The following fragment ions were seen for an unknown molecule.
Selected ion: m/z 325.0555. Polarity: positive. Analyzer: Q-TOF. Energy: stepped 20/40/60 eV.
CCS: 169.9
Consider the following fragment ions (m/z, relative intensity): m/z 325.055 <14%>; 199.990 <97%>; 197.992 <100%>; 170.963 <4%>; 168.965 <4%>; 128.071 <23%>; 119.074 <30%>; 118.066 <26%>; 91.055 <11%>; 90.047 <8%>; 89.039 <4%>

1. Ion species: [M+H]+
2. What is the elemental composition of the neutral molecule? C14H17BrN2O2
3. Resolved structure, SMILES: CCNC(=O)C1CC(=O)N(c2ccc(Br)c(C)c2)C1
